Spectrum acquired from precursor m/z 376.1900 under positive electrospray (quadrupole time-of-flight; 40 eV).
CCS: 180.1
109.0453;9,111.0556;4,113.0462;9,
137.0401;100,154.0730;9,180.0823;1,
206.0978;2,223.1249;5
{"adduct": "[M+H]+", "formula": "C17H22FN7O2", "rdbe": "10", "smiles": "Cc1ccc(C(=O)N2CCN(C(=O)NC(C)c3nnnn3C)CC2)cc1F"}
